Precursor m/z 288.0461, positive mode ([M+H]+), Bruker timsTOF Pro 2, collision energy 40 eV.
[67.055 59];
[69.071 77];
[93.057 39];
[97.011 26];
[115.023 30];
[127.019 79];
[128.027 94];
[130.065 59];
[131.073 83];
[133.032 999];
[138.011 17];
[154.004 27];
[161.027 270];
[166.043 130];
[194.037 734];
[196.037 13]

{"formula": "C12H14ClNO3S", "groups": "amide; sulfone; benzene ring; aryl chloride", "smiles": "O=C(CC1CCS(=O)(=O)C1)Nc1cccc(Cl)c1"}
